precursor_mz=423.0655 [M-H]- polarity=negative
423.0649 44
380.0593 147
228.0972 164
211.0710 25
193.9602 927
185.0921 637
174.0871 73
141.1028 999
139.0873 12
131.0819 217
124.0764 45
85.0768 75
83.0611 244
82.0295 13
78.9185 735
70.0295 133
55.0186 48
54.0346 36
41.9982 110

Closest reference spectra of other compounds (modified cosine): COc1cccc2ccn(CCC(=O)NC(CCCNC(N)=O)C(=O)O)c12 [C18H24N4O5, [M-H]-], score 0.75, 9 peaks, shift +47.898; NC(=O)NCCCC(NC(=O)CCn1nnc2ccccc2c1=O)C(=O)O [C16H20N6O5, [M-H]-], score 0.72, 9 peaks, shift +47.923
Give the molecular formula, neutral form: C17H21BrN4O4
Determine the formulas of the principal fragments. 193.9602 C8H5BrN-; 185.0921 C8H13N2O3-; 141.1028 C7H13N2O-; 83.0611 C4H7N2-; 78.9185 Br-
What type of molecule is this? Amino acids, peptides, and analogues
What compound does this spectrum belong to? EiM08-12025
Best-matching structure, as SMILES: NC(=O)NCCCC(NC(=O)CCn1ccc2c(Br)cccc21)C(=O)O
MS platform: Orbitrap ID-X, MSn scans merged into one pseudo-MS2
Energy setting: NCE 20/30/40/60 merged
